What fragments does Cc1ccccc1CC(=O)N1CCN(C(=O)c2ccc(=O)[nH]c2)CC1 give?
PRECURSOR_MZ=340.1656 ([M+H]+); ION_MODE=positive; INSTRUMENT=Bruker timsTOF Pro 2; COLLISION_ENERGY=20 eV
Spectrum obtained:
mass_to_charge: [208.1084,219.1496,340.1655,122.0241,105.0702,87.0914,202.1590,160.1113]
h: [100.0,85.5,34.9,34.8,19.8,10.0,4.6,2.8]
assignment: ["C10H14N3O2+","C13H19N2O+","C19H22N3O3+","C6H4NO2+","C8H9+","C4H11N2+",null,"C11H14N+"]
Ion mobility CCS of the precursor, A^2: 184.7
